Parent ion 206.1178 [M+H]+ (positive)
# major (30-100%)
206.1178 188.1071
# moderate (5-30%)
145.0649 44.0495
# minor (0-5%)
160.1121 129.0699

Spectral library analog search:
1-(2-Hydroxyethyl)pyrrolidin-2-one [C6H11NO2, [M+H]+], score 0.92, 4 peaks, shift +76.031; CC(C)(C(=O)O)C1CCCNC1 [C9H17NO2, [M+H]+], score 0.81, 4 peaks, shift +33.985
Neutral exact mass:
205.1103
Formulas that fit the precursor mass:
C12H15NO2 (+1.2 ppm), C5H15N7S (-2.1 ppm), C9H16FNO3 (-4.4 ppm)
Molecular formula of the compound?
C12H15NO2
Peak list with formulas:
188.1071 C12H14NO+; 145.0649 C10H9O+; 129.0699 C10H9+; 44.0495 C2H6N+
SMILES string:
CN1CC(C(=O)O)C(c2ccccc2)C1
Identity:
1-methyl-4-phenylpyrrolidine-3-carboxylic acid
Instrument:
Orbitrap ID-X
Which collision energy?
NCE 20%
